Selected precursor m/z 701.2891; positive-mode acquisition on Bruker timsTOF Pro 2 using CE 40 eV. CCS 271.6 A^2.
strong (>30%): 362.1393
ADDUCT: [2M+Na]+
FORMULA: C18H18FN5O
